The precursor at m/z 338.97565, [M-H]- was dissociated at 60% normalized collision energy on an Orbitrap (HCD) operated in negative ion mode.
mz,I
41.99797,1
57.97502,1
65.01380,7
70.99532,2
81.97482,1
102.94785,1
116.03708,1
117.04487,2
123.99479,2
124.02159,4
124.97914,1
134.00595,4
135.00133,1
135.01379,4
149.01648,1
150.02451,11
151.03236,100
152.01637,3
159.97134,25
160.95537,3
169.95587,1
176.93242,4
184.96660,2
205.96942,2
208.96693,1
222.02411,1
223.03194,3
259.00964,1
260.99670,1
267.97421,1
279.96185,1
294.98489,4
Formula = C14H10Cl2N2O2S
Fragments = 294.98489 C13H9Cl2N2S-, 223.03194 C13H7N2S-
Rdbe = 10
Smiles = c1(Cl)cc(-n2c(=O)[nH]c3sc(C)c(C)c3c2=O)ccc1Cl
